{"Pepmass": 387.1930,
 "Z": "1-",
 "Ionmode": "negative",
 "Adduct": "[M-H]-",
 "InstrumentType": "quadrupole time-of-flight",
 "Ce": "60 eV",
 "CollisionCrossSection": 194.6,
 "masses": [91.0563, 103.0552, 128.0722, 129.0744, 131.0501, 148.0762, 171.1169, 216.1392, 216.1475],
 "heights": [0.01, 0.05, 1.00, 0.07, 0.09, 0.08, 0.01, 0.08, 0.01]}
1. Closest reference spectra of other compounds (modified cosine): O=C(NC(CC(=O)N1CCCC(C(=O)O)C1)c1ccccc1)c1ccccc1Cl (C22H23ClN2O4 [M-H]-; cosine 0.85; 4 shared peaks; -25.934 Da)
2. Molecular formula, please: C21H28N2O5
3. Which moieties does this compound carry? carboxylic acid; amide; benzene ring; piperidine; morpholine
4. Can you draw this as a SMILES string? O=C(O)CC1CN(C(=O)C2CCN(C(=O)CCc3ccccc3)CC2)CCO1
